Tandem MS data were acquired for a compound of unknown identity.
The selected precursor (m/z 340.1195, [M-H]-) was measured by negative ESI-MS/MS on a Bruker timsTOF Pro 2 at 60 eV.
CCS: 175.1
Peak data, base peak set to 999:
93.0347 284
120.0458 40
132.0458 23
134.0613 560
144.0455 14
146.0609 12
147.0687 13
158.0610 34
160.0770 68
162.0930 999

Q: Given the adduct [M-H]-, what is the neutral mass? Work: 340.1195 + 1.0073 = 341.1268 Da.
61 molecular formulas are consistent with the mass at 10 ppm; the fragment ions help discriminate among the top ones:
C12H19N7O3S -0.7 ppm, 100%
C15H15F4N5 +1.2 ppm, 100%
C19H19NO5 +1.3 ppm, 100%
C16H20FNO6 -2.0 ppm, 100%
C20H15N5O -2.6 ppm, 100%
Same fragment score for C19H19NO5 and C15H15F4N5; reported formula C19H19NO5 (error +1.3 ppm, RDBE 11).
Consistent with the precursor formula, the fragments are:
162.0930 C10H12NO-, loss of C9H6O4
160.0770 C10H10NO-, loss of C9H8O4
158.0610 C10H8NO-, loss of C9H10O4
134.0613 C8H8NO-, loss of C11H10O4
120.0458 C7H6NO-, loss of C12H12O4
93.0347 C6H5O-, loss of C13H13NO4
Explained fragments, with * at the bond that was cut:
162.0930 *N1CCC(C)c2cccc(O)c21
160.0770 *N1CCC(C)c2cccc(O)c21
These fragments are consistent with 2-[4-(8-hydroxy-4-methyl-1,2,3,4-tetrahydroquinoline-1-carbonyl)phenoxy]acetic acid, C19H19NO5 (C(=O)(O)COc1ccc(C(=O)N2CCC(C)c3cccc(O)c32)cc1).
